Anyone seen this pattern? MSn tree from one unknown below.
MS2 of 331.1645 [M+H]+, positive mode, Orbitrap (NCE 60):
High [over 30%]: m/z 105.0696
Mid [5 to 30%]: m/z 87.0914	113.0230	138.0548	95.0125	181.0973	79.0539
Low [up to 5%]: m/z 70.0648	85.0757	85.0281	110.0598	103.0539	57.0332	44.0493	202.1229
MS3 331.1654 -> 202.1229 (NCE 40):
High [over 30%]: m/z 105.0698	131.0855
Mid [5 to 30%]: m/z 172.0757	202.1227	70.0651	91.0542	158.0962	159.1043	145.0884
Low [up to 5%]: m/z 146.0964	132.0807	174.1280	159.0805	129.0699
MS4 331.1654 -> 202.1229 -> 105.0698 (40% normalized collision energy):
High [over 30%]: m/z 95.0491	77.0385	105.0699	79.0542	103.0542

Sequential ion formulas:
C18H23N2O4+ -(C5H7NO3)-> C13H16NO+ -(C5H7NO)-> C8H9+
What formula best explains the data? C18H22N2O4. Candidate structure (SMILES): Cc1ccc(CC(=O)N2CCN(C(=O)C3CC3C(=O)O)CC2)cc1.
